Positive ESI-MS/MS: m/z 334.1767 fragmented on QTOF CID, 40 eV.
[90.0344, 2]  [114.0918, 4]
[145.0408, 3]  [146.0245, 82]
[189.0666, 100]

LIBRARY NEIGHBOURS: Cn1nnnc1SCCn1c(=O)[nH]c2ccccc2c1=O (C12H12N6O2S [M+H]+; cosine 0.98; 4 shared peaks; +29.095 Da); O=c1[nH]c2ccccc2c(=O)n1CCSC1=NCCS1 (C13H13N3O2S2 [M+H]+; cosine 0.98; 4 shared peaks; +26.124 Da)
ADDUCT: [M+H]+
NEUTRAL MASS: 333.1689
FORMULA: C17H23N3O4
FRAGMENTS: 189.0666 C10H9N2O2+; 114.0918 C6H12NO+
SMILES: c1(=O)c2ccccc2nc(N2CC(OC)CC2COC)n1CCO
